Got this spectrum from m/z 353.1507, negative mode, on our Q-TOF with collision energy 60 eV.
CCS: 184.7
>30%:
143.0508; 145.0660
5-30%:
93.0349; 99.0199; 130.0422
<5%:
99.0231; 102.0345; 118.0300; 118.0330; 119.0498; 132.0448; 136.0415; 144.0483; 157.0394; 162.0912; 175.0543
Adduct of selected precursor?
[M-H]-
Assigned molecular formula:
C20H22N2O4
Give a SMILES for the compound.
COc1ccccc1C(=O)NCC(=O)NC1CCCc2c(O)cccc21
Identity:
N-(5-hydroxy-1,2,3,4-tetrahydronaphthalen-1-yl)-2-[(2-methoxyphenyl)formamido]acetamide
